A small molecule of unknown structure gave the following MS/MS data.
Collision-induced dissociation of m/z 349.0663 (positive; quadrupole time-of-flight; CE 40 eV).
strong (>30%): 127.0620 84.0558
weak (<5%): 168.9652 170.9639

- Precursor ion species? [M+H]+
- Monoisotopic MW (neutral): 348.0586
- What's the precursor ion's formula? C15H18BrN4O+
- Key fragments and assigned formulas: 168.9652 C7H6Br+; 127.0620 C4H7N4O+; 84.0558 C3H6N3+
- Give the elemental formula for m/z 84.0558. C3H6N3+
- m/z 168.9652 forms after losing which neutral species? C8H12N4O
- Identify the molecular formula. C15H17BrN4O
- How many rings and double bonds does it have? 9
- Which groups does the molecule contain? amide, benzene ring, aryl bromide
- 2D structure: Cn1nncc1C(=O)NC1(c2ccc(Br)cc2)CCCC1
